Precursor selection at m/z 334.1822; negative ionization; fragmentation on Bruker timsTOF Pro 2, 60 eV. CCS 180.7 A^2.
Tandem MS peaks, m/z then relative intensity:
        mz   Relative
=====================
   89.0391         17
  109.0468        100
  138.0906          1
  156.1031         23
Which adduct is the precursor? [M-H]-. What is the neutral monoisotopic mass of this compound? 335.1897. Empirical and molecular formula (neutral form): C19H26FNO3. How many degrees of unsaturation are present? 7. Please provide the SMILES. CC(CC(=O)N1CCCC(CCC(=O)O)C1)Cc1cccc(F)c1.
